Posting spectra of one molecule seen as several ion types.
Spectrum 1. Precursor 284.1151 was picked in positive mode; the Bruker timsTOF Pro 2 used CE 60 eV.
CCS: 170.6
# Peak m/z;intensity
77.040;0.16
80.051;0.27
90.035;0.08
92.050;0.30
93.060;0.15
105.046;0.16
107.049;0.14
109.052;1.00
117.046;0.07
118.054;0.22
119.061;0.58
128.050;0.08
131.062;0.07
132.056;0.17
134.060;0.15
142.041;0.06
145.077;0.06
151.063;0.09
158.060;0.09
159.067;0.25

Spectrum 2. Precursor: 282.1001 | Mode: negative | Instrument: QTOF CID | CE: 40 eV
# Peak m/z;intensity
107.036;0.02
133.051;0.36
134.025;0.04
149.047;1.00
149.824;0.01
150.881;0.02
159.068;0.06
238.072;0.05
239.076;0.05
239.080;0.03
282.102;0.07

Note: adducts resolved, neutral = 283.1078 from 284.1151 as [M+H]+, 283.1074 from 282.1001 as [M-H]-.
formula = C14H13N5O2
fragments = from the [M-H]- precursor, 238.072 C12H8N5O-, 149.047 C6H5N4O-, 134.025 C7H4NO2-, 133.051 C6H5N4-
smiles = CC(=O)Nc1ccc(Oc2cc(C)nc3ncnn23)cc1
name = N-[4-({5-methyl-[1,2,4]triazolo[1,5-a]pyrimidin-7-yl}oxy)phenyl]acetamide
